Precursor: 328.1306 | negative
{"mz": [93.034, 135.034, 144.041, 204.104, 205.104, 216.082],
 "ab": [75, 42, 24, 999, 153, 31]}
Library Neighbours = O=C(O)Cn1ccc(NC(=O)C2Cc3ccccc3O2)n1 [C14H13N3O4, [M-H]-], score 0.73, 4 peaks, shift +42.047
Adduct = [M-H]-
Candidate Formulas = C17H19N3O4 (+1.0 ppm), C11H25Cl2N5O2 (-2.0 ppm), C17H22ClF2NO (+6.3 ppm), C9H20FN5O7 (+9.7 ppm); 47 CHNOPSFCl formulas within 10 ppm
Formula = C17H19N3O4
Fragments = 204.104 C12H14NO2-, 135.034 C7H5NO2-, 93.034 C6H5O-
Smiles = C1CCC(Oc2ccc(C(=O)Nc3ccn(CC(=O)O)n3)cc2)C1
Instrument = Bruker timsTOF Pro 2
Collision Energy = 40 eV
Ccs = 181.8
